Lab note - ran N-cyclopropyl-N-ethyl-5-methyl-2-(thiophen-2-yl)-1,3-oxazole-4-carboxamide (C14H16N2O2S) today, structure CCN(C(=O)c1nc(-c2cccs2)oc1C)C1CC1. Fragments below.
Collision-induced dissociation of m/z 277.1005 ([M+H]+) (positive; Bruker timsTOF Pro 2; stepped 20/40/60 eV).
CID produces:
68.9797:45 94.9953:219 122.0063:804 150.0012:204 164.0169:142 192.0120:999 194.0088:56 277.1014:93
Ion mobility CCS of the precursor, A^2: 158.9
